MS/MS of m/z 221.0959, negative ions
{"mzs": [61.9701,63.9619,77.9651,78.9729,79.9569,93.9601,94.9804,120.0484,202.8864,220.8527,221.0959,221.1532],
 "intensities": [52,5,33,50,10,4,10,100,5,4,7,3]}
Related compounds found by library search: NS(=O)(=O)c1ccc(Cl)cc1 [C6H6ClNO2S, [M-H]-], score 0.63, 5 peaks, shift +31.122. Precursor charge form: [M-H]-. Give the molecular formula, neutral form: C8H18N2O3S. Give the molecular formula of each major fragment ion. 120.0484 C4H10NOS-; 79.9569 O3S-; 61.9701 NOS-. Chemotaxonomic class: Carboxylic acids and derivatives / Amino acids, peptides, and analogues. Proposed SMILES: CCCCS(=N)(=O)CCC(N)C(=O)O. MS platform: Orbitrap ID-X. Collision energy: 20% (normalized).
